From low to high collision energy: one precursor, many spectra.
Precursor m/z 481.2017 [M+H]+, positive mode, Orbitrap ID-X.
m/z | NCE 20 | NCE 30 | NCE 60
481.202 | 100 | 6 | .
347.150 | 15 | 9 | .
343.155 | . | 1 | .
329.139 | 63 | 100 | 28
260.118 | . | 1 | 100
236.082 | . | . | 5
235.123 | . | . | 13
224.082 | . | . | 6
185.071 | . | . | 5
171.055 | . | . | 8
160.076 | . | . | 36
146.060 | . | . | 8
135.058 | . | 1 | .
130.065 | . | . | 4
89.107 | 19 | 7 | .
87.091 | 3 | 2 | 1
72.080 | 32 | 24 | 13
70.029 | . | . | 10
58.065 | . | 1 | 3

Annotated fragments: 89.107 C4H13N2+, 72.080 C4H10N+
Composition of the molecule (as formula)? C24H28N6O3S
Write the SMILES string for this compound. c1(Oc2ccc3[nH]c(C)cc3c2)ccnc(Nc2cccc(CS(=O)(=O)NCCN(C)C)c2)n1
Putative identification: Sulfatinib
